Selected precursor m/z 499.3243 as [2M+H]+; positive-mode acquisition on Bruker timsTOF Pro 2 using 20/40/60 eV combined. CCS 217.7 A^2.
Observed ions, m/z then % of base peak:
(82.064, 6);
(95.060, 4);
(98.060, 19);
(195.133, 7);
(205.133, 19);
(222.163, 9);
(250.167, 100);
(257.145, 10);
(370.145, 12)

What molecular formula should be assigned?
C12H19N5O
Enter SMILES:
NC1CCCN(C(=O)Cn2cc(C3CC3)nn2)C1
